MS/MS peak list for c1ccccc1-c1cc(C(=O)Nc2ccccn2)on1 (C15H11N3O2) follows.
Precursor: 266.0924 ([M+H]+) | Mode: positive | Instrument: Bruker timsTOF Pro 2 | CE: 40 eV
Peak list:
tall (over 30%)	77.0387 78.0340 116.0502 121.0404 144.0452
medium (5 to 30%)	89.0388 95.0609
short (up to 5%)	146.0608
Collision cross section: 163.0
